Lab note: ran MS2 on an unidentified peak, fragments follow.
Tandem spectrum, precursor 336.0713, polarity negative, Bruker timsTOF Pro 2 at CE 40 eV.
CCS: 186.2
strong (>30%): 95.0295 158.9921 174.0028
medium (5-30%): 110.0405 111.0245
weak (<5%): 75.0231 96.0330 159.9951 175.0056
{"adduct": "[M-H]-", "neutral_mass": "337.0784", "fragments": "174.0028 C6H5FNO2S-; 158.9921 C6H4FO2S-; 95.0295 C6H4F-; 75.0231 C6H3-", "formula": "C16H16FNO4S", "groups": "carboxylic acid; sulfonamide; benzene ring; aryl fluoride", "smiles": "O=C(O)C(CCc1ccccc1)NS(=O)(=O)c1cccc(F)c1"}
